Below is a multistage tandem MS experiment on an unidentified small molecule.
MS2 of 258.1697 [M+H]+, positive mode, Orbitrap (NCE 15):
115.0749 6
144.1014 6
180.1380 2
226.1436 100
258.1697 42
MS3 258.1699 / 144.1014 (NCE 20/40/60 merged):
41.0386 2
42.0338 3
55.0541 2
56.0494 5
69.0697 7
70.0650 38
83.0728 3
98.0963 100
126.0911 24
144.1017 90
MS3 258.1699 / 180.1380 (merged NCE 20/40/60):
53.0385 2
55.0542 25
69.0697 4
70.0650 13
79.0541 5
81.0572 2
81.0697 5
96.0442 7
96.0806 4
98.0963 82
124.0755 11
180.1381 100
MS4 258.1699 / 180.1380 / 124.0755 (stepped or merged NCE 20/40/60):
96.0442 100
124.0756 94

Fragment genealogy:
C13H24NO4+, minus C6H10O2 gives C7H14NO2+
C13H24NO4+, minus C2H6O3 gives C11H18NO+, minus C4H8 gives C7H10NO+
Formula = C13H23NO4
Smiles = COC(C)CCC(=O)N1CCCC(C)(C(=O)O)C1
